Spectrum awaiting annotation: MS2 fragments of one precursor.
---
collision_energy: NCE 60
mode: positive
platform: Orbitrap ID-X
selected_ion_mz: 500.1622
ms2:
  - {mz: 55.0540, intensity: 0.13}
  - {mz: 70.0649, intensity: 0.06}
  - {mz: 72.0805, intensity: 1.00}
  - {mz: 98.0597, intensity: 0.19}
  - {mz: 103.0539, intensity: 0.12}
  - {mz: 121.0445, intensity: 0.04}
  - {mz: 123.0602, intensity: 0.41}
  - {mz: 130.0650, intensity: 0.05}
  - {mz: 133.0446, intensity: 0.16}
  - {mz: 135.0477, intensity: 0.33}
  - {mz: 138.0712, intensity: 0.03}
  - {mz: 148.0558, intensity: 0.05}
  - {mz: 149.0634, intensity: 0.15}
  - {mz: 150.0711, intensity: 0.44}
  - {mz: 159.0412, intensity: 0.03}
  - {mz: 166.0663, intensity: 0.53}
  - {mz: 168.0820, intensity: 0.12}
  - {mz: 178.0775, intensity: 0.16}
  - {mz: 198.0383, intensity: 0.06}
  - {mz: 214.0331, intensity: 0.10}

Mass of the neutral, [M+H]+ basis: 500.1622 - 1.0073 = 499.1549 Da
Of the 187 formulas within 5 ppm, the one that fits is C23H25F4N3O3S (-0.7 ppm, RDBE 11).
Candidate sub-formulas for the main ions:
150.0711 C9H9FN+, loss of C14H17F3N2O3S
133.0446 C9H6F+, loss of C14H20F3N3O3S
123.0602 C8H8F+, loss of C15H18F3N3O3S
98.0597 C5H8NO+, loss of C18H18F4N2O2S
72.0805 C4H10N+, loss of C19H16F4N2O3S
Identity: PFI-2, C23H25F4N3O3S, structure O=C(C(Cc1cccc(C(F)(F)F)c1)NS(=O)(=O)c1cc(F)c2c(c1)CCNC2)N1CCCC1.
